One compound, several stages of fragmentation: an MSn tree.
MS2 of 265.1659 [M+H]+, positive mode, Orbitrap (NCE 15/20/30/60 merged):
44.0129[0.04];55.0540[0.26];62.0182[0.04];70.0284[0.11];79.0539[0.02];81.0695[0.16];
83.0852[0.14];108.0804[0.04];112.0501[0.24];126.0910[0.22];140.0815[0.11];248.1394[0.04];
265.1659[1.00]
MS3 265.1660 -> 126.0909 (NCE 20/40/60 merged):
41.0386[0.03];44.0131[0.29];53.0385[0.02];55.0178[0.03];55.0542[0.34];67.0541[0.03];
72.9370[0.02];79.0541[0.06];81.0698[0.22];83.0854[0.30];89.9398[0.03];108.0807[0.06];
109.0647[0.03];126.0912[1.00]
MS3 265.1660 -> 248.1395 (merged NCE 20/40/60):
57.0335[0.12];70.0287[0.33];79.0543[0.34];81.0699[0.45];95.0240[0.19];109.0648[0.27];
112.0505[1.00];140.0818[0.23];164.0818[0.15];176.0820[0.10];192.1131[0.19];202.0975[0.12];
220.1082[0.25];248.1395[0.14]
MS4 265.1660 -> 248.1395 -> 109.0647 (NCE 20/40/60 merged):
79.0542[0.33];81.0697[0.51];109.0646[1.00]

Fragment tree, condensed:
C13H21N4O2+ -(C6H9N3O)-> C7H12NO+
C13H21N4O2+ -(H3N)-> C13H18N3O2+ -(C6H9N3O)-> C7H9O+
formula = C13H20N4O2
smiles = CCOc1ccnc(NC2CCC(C(N)=O)CC2)n1
